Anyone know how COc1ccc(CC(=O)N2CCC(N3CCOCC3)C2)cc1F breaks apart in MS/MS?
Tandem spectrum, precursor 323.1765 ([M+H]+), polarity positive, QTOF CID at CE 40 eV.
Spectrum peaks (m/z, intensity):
* m/z: 70.066; Int: 7 [C4H8N+]
* m/z: 86.061; Int: 3 [C4H8NO+]
* m/z: 100.076; Int: 2 [C5H10NO+]
* m/z: 112.076; Int: 8 [C6H10NO+]
* m/z: 128.101; Int: 5
* m/z: 129.103; Int: 25 [C6H13N2O+]
* m/z: 139.056; Int: 100 [C8H8FO+]
* m/z: 140.108; Int: 5 [C8H14NO+]
* m/z: 157.134; Int: 9 [C8H17N2O+]
* m/z: 236.109; Int: 25 [C13H15FNO2+]
* m/z: 295.146; Int: 7 [C15H20FN2O3+]
CCS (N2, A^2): 167.0
